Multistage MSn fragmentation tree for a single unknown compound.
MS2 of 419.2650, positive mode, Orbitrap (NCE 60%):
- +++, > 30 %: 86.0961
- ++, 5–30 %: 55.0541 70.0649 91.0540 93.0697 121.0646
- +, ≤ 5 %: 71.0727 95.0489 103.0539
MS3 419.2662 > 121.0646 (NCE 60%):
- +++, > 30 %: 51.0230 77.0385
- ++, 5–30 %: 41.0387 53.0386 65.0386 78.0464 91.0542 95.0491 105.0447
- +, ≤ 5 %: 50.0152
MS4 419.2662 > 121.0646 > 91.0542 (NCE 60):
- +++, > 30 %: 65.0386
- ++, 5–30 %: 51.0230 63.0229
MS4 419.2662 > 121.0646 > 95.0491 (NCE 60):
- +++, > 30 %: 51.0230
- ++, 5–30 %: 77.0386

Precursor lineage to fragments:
C22H35N4O4+ -(C14H26N4O3)-> C8H9O+ -(CH2O)-> C7H7+
C22H35N4O4+ -(C14H26N4O3)-> C8H9O+ -(C2H2)-> C6H7O+
- Adduct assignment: [M+H]+
- Molecular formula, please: C22H34N4O4
- Which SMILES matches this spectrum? C(C(=O)NC(C)C(=O)N1CCCC1C(N)=O)(C(C)C)N(C)C(=O)C=CC=CC=CC
